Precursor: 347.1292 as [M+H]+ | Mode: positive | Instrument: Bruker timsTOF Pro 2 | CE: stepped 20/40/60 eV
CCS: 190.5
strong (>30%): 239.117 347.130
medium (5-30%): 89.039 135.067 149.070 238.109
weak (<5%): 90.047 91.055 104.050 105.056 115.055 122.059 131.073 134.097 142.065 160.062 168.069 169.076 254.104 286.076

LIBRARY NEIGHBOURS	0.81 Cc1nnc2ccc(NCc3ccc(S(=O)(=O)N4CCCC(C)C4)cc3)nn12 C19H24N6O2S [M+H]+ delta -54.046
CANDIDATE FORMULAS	C15H18N6O2S (+2.1 ppm), C14H28ClFO2S2 (+4.6 ppm), C20H20F2OS (+4.7 ppm), C17H16F2N4O2 (-6.4 ppm), C19H20ClFN2O (-8.4 ppm); 87 CHNOPSFCl formulas within 10 ppm
FORMULA	C15H18N6O2S
RDBE	10
GROUPS	sulfonamide; benzene ring
SMILES	Cc1nc2ccc(NCc3ccc(S(=O)(=O)N(C)C)cc3)nn2n1
NAME	N,N-dimethyl-4-[({2-methyl-[1,2,4]triazolo[1,5-b]pyridazin-6-yl}amino)methyl]benzene-1-sulfonamide
